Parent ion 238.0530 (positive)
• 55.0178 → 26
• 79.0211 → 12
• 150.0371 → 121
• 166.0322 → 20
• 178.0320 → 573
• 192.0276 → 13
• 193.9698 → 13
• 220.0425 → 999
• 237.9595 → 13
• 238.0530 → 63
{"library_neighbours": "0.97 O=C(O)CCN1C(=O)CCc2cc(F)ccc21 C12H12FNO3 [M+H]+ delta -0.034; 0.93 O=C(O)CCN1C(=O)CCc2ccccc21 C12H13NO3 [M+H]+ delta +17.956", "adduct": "[M+H]+", "formula": "C11H11NO3S", "fragments": "220.0425 C11H10NO2S+, 178.0320 C9H8NOS+, 150.0371 C8H8NS+", "neutral_losses": "H2O (water) to 220.0425, C2H4O2 (acetic acid) to 178.0320", "smiles": "O=C(O)CCN1C(=O)CSc2ccccc21", "instrument": "Orbitrap ID-X", "collision_energy": "15% (normalized)"}
